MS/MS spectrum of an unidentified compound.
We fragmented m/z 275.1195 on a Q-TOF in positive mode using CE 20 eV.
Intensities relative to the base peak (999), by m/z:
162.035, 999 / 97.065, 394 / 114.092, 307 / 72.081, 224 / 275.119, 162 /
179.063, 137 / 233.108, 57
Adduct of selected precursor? [M+H-CH3OH]+. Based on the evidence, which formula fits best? C16H19FN2O3. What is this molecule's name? methyl 3-[(6-fluoro-1H-indol-3-yl)formamido]-3-methylpentanoate. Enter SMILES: CCC(C)(CC(=O)OC)NC(=O)c1c[nH]c2cc(F)ccc12.
